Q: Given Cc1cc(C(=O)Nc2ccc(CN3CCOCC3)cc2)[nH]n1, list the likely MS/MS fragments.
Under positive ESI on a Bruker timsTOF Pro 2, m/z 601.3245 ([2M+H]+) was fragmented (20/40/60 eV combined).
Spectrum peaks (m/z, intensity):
106.066 126
214.098 999
215.107 102
301.166 317
Collision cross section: 241.6
